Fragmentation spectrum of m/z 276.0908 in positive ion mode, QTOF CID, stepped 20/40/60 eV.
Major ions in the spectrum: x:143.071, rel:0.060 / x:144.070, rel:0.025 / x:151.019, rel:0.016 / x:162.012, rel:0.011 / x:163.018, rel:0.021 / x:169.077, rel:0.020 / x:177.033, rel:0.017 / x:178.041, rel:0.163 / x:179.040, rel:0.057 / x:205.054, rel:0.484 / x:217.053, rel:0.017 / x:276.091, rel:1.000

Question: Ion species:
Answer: [M+H]+
Question: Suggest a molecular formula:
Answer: C14H14ClN3O
Question: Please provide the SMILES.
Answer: n1ccc(NC2CCN(C)C2=O)c2cc(Cl)ccc12
